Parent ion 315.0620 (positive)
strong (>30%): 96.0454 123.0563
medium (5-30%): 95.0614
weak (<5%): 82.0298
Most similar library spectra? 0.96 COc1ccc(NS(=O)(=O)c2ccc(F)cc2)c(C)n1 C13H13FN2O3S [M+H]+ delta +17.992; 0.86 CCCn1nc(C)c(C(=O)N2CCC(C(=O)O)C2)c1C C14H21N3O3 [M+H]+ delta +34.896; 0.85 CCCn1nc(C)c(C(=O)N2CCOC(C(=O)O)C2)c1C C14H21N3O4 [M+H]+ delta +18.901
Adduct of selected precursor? [M+H]+
Candidate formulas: C13H12F2N2O3S (+3.4 ppm), C7H14F4N2O5S (-3.9 ppm), C17H15O2PS (+5.4 ppm), C10H10F4N2O5 (+6.8 ppm), C8H16ClF4N2O2P (-8.5 ppm); 84 CHNOPSFCl formulas within 10 ppm
What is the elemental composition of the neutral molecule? C13H12F2N2O3S
Resolved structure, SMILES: COc1ccc(NS(=O)(=O)c2cccc(F)c2F)c(C)n1
Instrument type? Bruker timsTOF Pro 2
CE: 60 eV
